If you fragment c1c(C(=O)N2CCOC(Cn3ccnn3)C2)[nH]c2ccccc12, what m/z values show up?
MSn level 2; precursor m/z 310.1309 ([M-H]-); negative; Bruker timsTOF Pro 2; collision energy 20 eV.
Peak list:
> 30 %: 160.040 310.132. 5–30 %: 116.050 227.083 199.087 68.026 185.072. ≤ 5 %: 241.098 197.071.
Ion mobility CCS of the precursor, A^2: 170.5
